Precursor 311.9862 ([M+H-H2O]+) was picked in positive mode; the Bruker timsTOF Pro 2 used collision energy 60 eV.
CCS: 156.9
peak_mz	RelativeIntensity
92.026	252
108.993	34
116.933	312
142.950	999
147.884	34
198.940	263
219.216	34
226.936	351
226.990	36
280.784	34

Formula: C12H12BrNO5
Rdbe: 7
Smiles: CC(C(=O)O)N(C)C(=O)c1cc(Br)c2c(c1)OCO2
